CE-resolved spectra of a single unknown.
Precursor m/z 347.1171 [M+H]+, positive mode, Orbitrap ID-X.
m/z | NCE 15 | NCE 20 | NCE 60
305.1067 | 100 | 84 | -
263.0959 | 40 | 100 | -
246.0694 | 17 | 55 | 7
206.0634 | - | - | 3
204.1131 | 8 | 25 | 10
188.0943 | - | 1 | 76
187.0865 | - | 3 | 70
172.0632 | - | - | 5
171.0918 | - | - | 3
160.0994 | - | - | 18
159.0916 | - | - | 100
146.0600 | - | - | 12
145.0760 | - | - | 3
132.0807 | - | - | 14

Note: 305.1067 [C14H17N4O2S+] is the top peak at low CE, replaced by 159.0916 [C10H11N2+] once the energy is high.
FRAGMENTS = 305.1067 C14H17N4O2S+, 263.0959 C12H15N4OS+, 246.0694 C12H12N3OS+, 188.0943 C11H12N2O+, 187.0865 C11H11N2O+, 160.0994 C10H12N2+, 159.0916 C10H11N2+, 146.0600 C9H8NO+
FORMULA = C16H18N4O3S
SMILES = c12c(C)cc(C)cc1C1(SC(NC(C)=O)=NN1C(C)=O)C(=O)N2C
NAME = N-(4-acetyl-1',5',7'-trimethyl-2'-oxospiro[1,3,4-thiadiazole-5,3'-indole]-2-yl)acetamide
